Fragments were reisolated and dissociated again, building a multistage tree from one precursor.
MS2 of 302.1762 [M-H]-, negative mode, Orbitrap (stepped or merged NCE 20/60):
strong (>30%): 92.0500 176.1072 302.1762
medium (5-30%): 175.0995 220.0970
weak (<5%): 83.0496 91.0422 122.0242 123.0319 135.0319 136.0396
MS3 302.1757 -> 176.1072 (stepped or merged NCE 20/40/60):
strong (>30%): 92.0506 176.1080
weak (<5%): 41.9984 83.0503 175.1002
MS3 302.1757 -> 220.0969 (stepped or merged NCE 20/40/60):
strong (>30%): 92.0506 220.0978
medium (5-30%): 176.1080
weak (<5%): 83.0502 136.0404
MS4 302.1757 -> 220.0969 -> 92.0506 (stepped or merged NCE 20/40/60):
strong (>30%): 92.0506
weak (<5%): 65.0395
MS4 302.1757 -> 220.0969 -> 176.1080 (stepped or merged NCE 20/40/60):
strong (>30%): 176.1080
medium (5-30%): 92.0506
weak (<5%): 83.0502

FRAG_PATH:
C18H24NO3- -(C7H10O2)-> C11H14NO-
C18H24NO3- -(C6H10)-> C12H14NO3- -(C6H8O3)-> C6H6N-
C18H24NO3- -(C6H10)-> C12H14NO3- -(CO2)-> C11H14NO-
Q: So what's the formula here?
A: C18H25NO3
Q: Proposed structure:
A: O=C(OC1CCCCC1)c1ccc(NC(=O)CCCC)cc1
